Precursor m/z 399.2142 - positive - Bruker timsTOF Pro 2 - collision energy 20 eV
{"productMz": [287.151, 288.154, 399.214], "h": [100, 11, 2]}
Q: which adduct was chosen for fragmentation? [M+H]+
Which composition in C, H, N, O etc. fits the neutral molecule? C20H26N6O3
Formula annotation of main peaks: 287.151 C15H19N4O2+
What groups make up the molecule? methoxy, tertiary amine, pyridine, piperidine
Enter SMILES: COC1(c2nc(-c3ccccn3)no2)CCN(C(C)c2nc(C(C)C)no2)CC1
